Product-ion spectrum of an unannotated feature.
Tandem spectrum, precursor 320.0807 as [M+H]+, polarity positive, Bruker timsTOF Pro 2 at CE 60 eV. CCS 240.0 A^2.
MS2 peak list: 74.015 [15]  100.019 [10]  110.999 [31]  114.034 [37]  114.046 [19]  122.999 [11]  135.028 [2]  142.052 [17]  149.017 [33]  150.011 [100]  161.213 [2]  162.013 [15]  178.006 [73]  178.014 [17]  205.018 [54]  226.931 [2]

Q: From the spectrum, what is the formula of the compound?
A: C15H14ClN3O3
Q: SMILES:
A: O=C(O)C1CCN(C(=O)c2c[nH]nc2-c2cccc(Cl)c2)C1
